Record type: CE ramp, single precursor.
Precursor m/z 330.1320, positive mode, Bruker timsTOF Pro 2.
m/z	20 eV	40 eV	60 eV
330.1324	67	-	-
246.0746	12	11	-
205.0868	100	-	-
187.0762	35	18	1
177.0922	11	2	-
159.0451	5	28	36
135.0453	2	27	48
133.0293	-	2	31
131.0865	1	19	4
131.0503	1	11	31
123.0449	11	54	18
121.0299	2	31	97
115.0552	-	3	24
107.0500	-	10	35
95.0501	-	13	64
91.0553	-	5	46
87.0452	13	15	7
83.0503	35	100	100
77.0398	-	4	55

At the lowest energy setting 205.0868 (C12H13O3+) is the base peak; at the highest, 83.0503 (C5H7O+) is.
1. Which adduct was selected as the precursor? [M+H]+
2. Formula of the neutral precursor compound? C16H18F3NO3
3. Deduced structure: O=C(c1ccccc1OCC1CCCO1)N1CC(C(F)(F)F)C1
